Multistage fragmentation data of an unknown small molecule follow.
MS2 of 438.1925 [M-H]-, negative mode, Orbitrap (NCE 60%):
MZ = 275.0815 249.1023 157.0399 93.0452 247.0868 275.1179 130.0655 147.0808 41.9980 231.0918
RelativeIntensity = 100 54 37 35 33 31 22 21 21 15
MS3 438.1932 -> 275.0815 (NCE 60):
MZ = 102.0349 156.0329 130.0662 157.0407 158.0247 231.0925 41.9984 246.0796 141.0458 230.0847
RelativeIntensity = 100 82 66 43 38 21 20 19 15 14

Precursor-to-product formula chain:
C26H24N5O2- -(C9H13N3)-> C17H11N2O2-
formula	C26H25N5O2
smiles	Cc1cccc(C(=O)Nc2c(C(=O)N3CCN(c4ccccn4)CC3)[nH]c3ccccc23)c1
